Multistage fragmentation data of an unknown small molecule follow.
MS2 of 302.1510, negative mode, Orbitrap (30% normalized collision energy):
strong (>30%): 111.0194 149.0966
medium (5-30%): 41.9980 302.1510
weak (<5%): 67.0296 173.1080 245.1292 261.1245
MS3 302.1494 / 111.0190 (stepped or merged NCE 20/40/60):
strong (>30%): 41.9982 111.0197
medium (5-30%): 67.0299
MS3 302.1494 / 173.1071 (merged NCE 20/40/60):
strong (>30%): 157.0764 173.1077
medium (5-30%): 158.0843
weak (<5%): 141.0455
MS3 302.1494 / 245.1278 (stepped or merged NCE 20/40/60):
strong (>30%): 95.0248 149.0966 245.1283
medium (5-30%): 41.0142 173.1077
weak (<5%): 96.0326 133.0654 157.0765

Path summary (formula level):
C16H20N3O3-, minus C12H17NO gives C4H3N2O2-
C16H20N3O3-, minus C2H3NO gives C14H17N2O2-
Q: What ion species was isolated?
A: [M-H]-
Q: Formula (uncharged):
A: C16H21N3O3
Q: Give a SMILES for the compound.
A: Cc1nonc1NC(=O)C(C)Oc1ccc(C(C)(C)C)cc1
